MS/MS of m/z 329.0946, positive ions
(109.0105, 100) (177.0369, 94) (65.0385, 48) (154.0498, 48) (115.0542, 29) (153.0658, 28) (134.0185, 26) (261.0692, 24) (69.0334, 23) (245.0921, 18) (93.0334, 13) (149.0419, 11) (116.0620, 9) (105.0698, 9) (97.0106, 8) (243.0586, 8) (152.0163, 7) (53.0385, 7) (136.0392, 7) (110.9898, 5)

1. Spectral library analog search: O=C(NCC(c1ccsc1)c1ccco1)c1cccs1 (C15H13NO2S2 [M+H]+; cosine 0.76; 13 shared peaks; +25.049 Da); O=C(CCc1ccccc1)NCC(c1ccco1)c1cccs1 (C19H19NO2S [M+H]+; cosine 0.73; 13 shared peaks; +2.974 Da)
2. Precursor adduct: [M+H]+
3. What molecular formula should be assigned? C17H16N2O3S
4. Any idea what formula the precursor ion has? C17H17N2O3S+
5. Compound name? 5-cyclopropyl-N-[2-(furan-2-yl)-2-(thiophen-2-yl)ethyl]-1,2-oxazole-3-carboxamide
6. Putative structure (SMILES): O=C(NCC(c1ccco1)c1cccs1)c1cc(C2CC2)on1
7. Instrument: Orbitrap ID-X, MSn scans merged into one pseudo-MS2
8. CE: NCE 15/20/40/60 merged
